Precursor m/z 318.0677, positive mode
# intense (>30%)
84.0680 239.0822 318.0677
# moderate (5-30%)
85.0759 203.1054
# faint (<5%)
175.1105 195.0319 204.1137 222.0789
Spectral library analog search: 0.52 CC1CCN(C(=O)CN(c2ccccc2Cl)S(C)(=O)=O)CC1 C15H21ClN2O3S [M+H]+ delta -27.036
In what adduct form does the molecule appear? [M+H]+
Candidate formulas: C9H19NO7S2 (+0.4 ppm), C9H10F2N7O2P (+0.8 ppm), C12H16ClN3O3S (+1.1 ppm), C8H6F3N9O2 (+2.4 ppm), C10H12FN5O4S (+3.2 ppm); 36 CHNOPSFCl formulas within 5 ppm
Predicted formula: C12H16ClN3O3S
In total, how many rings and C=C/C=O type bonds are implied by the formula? 6
Chemical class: Benzene and substituted derivatives / Sulfanilides
Q: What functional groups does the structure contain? aniline nitrogen; sulfonamide; benzene ring; aryl chloride
Identify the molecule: Dabuzalgron
What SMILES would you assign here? Cc1c(OCC2=NCCN2)ccc(Cl)c1NS(C)(=O)=O
Instrument: Orbitrap ID-X
Which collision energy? NCE 20%
